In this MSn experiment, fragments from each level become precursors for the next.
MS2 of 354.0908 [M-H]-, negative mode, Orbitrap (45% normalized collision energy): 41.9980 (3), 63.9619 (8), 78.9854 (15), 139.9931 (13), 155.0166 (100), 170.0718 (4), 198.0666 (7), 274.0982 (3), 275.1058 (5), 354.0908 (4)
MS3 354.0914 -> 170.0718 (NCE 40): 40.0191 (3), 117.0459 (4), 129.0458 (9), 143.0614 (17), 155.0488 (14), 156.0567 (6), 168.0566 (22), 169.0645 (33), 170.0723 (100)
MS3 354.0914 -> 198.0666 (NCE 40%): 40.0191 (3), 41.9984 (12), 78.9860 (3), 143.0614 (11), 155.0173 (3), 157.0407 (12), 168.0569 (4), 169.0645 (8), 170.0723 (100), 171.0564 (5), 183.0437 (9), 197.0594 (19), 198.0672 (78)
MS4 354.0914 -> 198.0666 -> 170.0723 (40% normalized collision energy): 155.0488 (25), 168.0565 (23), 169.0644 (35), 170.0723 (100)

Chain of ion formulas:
C18H16N3O3S- -(C8H8O3S)-> C10H8N3-
C18H16N3O3S- -(C7H8O2S)-> C11H8N3O- -(CO)-> C10H8N3-
- Give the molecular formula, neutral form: C18H17N3O3S
- Proposed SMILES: Cn1ccnc1-c1cccc(NC(=O)c2ccc(S(C)(=O)=O)cc2)c1
